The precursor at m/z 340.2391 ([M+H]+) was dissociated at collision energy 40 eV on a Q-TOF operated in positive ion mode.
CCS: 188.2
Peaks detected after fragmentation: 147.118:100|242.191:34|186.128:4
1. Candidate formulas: C21H29N3O (+2.2 ppm), C11H30FN9S (-3.1 ppm), C10H29N9O4 (-7.2 ppm); 17 CHNOPSFCl formulas within 10 ppm
2. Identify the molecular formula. C21H29N3O
3. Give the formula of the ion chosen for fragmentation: C21H30N3O+
4. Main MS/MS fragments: 242.191 C17H24N+; 186.128 C13H16N+; 147.118 C11H15+
5. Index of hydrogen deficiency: 9
6. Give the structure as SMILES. CCc1nnc(C23CCC2CCN3Cc2cccc(C(C)(C)C)c2)o1
